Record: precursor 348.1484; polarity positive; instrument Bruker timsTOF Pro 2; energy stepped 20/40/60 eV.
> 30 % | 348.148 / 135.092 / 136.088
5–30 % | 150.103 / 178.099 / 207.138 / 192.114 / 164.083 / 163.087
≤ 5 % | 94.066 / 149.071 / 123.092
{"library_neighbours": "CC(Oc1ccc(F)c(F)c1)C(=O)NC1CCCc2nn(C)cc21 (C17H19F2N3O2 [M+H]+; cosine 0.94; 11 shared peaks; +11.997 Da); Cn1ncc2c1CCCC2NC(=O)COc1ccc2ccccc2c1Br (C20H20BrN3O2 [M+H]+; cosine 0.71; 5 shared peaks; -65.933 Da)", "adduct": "[M+H]+", "formula": "C18H22ClN3O2", "precursor_ion": "C18H23ClN3O2+", "rdbe": "9", "smiles": "C1CCc2nn(C)cc2C1NC(=O)C(C)Oc1ccc(Cl)cc1C"}
